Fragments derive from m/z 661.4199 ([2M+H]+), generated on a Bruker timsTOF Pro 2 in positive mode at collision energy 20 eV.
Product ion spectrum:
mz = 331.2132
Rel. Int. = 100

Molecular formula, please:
C18H26N4O2
